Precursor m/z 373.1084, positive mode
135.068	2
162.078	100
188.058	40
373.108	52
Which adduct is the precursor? [M+H]+
neutral_monoisotopic_mass: 372.1005
Formula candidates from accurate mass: C24H12N4O (0.0 ppm), C10H21ClF4N4O2S (+0.4 ppm), C16H16N6O3S (+1.8 ppm), C11H19F6N2O3P (-7.1 ppm), C13H17F5N4OS (-8.6 ppm); 141 CHNOPSFCl formulas within 10 ppm
So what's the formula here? C16H16N6O3S
Main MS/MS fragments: 188.058 C8H6N5O+, 162.078 C7H8N5+
Q: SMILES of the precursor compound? c1ncn(-c2ncccc2NC(=O)NCc2ccc(S(C)(=O)=O)cc2)n1
What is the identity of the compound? 3-[(4-methanesulfonylphenyl)methyl]-1-[2-(1H-1,2,4-triazol-1-yl)pyridin-3-yl]urea
Instrument: Bruker timsTOF Pro 2
CE: 20 eV
Collision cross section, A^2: 174.0
